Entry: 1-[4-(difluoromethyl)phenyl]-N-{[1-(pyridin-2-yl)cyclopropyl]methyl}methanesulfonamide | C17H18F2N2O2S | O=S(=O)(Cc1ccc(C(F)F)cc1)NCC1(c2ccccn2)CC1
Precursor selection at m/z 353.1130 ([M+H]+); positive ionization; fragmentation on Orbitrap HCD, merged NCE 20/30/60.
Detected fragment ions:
• 91.054 | 35 [C7H7+]
• 117.057 | 68 [C8H7N+]
• 121.045 | 4 [C8H6F+]
• 132.081 | 100 [C9H10N+]
• 141.051 | 57 [C8H7F2+]
• 176.094 | 3
• 195.058 | 3 [C9H11N2OS+]
• 353.113 | 20 [C17H19F2N2O2S+]
